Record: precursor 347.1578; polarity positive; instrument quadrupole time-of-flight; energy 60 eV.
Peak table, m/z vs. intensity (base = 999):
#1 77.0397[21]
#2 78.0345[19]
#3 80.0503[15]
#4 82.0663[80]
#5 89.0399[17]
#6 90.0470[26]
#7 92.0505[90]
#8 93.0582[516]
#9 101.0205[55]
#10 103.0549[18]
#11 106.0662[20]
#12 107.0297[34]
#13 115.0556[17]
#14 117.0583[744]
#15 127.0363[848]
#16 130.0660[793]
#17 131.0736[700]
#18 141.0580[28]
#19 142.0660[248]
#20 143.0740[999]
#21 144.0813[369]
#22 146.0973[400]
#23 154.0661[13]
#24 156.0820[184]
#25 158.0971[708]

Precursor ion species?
[M+H]+
Calc. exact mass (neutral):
346.1493
PRECURSOR_FORMULA:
C19H21F2N2O2+
Peak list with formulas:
144.0813 C10H10N+; 127.0363 C7H5F2+; 107.0297 C7H4F+; 82.0663 C5H8N+
Assign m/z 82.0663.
C5H8N+
The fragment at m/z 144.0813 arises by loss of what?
C9H11F2NO2
Formula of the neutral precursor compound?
C19H20F2N2O2
RDB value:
10
Substructures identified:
amide, alcohol, benzene ring, pyridine, piperidine, aryl fluoride
Identify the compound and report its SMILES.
O=C(Cc1ccc(F)c(F)c1)N1CCC(O)(Cc2ccccn2)CC1
